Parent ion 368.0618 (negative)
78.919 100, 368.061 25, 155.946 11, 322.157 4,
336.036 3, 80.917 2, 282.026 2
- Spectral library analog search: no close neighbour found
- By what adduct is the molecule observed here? [M-H]-
- What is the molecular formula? C15H20BrN3O3
- Which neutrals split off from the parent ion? CH4O (methanol) to 336.036
- Top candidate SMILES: COCCC(=O)N1CCC(NC(=O)c2ccncc2Br)CC1
- Instrument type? Bruker timsTOF Pro 2
- Which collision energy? 20/40/60 eV combined
- Collision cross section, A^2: 182.3
